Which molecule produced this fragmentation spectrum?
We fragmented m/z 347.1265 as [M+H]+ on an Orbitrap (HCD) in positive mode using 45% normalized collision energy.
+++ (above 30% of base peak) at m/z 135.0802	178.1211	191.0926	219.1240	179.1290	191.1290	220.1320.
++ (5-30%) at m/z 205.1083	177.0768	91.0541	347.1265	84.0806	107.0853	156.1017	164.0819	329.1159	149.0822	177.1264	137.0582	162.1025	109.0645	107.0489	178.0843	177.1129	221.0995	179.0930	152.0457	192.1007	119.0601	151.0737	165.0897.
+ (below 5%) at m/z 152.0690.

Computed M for [M+H]+: 347.1265 - 1.0073 = 346.1192
Taking C17H19ClN4O2 from the 43 candidates at 5 ppm (-1.2 ppm error, RDBE 10).
So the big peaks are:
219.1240 C11H15N4O+, loss of C6H5ClO
205.1083 C10H13N4O+, loss of C7H7ClO
191.1290 C10H15N4+, loss of C7H5ClO2
191.0926 C9H11N4O+, loss of C8H9ClO
179.1290 C9H15N4+, loss of C8H5ClO2
178.1211 C9H14N4+, loss of C8H6ClO2
177.0768 C8H9N4O+, loss of C9H11ClO
Annotated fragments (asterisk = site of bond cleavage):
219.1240 *CC(=O)Nc1cc(N2CCCCC2)ncn1
205.1083 *C(=O)Nc1cc(N2CCCCC2)ncn1
179.1290 *Nc1cc(N2CCCCC2)ncn1
178.1211 *Nc1cc(N2CCCCC2)ncn1
Final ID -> O=C(COc1ccc(Cl)cc1)Nc1cc(N2CCCCC2)ncn1 | C17H19ClN4O2
